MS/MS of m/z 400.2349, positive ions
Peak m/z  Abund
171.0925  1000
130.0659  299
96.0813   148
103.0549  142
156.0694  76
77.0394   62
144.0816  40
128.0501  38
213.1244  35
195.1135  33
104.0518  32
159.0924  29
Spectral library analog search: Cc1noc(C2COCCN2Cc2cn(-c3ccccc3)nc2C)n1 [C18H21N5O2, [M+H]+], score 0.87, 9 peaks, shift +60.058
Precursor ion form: [M+H]+
If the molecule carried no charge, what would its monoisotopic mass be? 399.2270
Molecular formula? C21H29N5O3
Notable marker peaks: 77.0394 = phenyl
Functional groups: amide, alcohol, urea, benzene ring, piperidine, pyrazole
Report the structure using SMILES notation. Cc1nn(-c2ccccc2)cc1CNC(=O)N1CCCC(O)(CC(=O)N(C)C)C1
Which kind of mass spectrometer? Bruker timsTOF Pro 2
CE: 60 eV
CCS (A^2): 190.8
